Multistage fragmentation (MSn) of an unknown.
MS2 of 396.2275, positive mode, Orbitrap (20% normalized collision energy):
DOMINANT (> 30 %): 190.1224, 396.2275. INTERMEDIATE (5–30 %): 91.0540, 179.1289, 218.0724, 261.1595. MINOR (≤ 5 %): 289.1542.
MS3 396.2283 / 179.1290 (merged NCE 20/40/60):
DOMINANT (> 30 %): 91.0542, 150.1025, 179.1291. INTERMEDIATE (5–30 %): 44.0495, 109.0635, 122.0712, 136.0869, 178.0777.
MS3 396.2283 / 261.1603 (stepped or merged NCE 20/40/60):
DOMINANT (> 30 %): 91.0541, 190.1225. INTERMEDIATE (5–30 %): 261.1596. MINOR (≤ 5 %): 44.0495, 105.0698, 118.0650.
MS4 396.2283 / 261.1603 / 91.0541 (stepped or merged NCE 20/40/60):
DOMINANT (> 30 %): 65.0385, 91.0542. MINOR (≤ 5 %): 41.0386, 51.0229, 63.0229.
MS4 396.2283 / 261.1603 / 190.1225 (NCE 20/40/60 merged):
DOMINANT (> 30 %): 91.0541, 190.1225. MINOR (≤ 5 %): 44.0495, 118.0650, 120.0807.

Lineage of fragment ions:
C23H30N3O3+, minus C8H9NO gives C15H21N2O2+, minus C8H14N2O2 gives C7H7+
C23H30N3O3+, minus C8H9NO gives C15H21N2O2+, minus C3H5NO gives C12H16NO+
Which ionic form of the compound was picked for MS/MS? [M+H]+
Anyone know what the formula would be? C23H29N3O3
Assigned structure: C(=O)(NCc1ccccc1)C(C)NC(=O)C(c1ccccc1)N1CCC(O)CC1
